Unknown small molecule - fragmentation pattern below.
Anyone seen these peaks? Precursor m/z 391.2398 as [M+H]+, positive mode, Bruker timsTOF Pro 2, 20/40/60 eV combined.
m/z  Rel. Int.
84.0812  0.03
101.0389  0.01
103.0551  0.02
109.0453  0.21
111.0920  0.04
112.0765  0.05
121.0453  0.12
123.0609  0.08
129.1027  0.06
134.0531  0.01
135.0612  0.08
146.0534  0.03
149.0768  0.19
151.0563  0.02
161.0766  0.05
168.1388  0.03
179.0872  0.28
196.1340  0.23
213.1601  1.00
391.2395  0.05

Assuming [M+H]+, subtracting the adduct gives 391.2398 - 1.0073 = 390.2325 Da for the neutral.
Formula: C22H31FN2O3, +1.7 ppm, RDBE 8 (one of 45 candidates at 10 ppm).
Sub-formulas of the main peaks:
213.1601 C11H21N2O2+, loss of C11H11FO
179.0872 C11H12FO+, loss of C11H20N2O2
149.0768 C10H10F+, loss of C12H22N2O3
121.0453 C8H6F+, loss of C14H26N2O3
109.0453 C7H6F+, loss of C15H26N2O3; fluorobenzyl
Rough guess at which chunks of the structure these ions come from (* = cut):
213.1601 *NC(=O)C1CCCN(C(=O)C(C)(C)C)C1
179.0872 *C1(c2ccc(F)cc2)CCOCC1
The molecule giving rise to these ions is c1cc(C2(NC(=O)C3CCCN(C(=O)C(C)(C)C)C3)CCOCC2)ccc1F (C22H31FN2O3).
